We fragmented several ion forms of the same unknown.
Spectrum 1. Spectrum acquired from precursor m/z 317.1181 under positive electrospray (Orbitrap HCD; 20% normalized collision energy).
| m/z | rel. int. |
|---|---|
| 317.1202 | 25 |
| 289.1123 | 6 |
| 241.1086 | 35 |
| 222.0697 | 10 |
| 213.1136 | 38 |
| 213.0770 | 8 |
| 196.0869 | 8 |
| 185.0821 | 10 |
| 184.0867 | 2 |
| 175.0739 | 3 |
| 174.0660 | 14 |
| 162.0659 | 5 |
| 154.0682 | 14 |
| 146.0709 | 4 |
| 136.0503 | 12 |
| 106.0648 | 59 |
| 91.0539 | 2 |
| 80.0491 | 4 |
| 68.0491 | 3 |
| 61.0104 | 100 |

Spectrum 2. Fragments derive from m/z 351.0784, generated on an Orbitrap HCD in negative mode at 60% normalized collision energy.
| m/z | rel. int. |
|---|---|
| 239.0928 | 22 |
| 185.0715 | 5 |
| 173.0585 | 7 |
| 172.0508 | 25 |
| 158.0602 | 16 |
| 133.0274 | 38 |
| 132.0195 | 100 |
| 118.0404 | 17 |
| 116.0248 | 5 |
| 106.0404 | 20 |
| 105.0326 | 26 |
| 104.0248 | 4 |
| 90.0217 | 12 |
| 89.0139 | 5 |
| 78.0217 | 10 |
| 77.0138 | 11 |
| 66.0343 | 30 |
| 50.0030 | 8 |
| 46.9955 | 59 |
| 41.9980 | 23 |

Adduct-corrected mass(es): 316.1108 from 317.1181 as [M+H]+, 316.1090 from 351.0784 as [M+Cl]-.
1. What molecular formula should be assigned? C14H16N6OS
2. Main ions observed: from the [M+H]+ precursor, 154.0682 C8H12NS+; 106.0648 C7H8N+; 80.0491 C5H6N+; 61.0104 C2H5S+
3. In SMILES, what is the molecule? CSCCC(C(=O)Nc1ccn2nnnc2c1)n1cccc1
